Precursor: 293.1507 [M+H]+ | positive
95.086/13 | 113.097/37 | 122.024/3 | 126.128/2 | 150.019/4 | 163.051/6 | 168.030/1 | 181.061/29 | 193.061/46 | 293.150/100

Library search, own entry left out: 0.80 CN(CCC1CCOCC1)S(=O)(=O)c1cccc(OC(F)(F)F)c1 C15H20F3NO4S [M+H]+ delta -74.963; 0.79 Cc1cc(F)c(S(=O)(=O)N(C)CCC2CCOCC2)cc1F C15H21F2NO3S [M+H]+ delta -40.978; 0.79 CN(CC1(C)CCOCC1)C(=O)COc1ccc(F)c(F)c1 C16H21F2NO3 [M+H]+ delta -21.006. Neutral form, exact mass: 292.1423. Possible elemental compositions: C13H25FN2S2 (-3.1 ppm), C15H20N2O4 (+3.8 ppm), C13H22F2N2OS (+4.6 ppm), C9H21N6O3P (+7.4 ppm), C12H21F5O2 (-9.4 ppm); 25 CHNOPSFCl formulas within 10 ppm. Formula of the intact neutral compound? C15H20N2O4. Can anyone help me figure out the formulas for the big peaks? 193.061 C9H9N2O3+; 181.061 C8H9N2O3+; 113.097 C7H13O+. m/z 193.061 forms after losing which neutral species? C6H12O. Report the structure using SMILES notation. n1cc(C(=O)O)ccc1C(=O)N(C)CCC1CCOCC1. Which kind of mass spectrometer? Bruker timsTOF Pro 2. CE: 20 eV.
